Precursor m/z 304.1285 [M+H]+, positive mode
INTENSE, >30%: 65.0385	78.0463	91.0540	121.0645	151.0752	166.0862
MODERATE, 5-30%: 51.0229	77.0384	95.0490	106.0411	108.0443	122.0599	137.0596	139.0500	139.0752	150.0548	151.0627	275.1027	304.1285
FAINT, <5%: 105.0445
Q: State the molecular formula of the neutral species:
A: C15H17N3O4
Q: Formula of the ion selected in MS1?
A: C15H18N3O4+
Q: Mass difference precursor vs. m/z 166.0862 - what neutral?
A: C6H6N2O2
Q: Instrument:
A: Orbitrap ID-X, MSn scans merged into one pseudo-MS2
Q: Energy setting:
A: merged NCE 20/30/40/60
